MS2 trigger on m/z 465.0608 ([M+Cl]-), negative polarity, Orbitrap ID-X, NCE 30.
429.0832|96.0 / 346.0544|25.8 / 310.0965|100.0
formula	C15H22N6O3S3
neutral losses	ClH (hydrogen chloride) to 429.0832
groups	amide, sulfonamide, thioether, piperidine, imidazole
smiles	n1nc(NC(=O)C2CCN(S(=O)(=O)c3cn(CC)cn3)CC2)sc1SCC
name	1-[(1-ETHYL-1H-IMIDAZOL-4-YL)SULFONYL]-N-[5-(ETHYLSULFANYL)-1,3,4-THIADIAZOL-2-YL]PIPERIDINE-4-CARBOXAMIDE
